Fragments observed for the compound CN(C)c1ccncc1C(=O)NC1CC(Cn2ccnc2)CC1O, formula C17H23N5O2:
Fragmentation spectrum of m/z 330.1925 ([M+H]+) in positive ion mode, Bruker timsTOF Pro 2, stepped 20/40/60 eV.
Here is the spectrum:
92.0500 6
94.0655 6
121.0767 15
149.0715 100
262.1560 5
330.1931 77
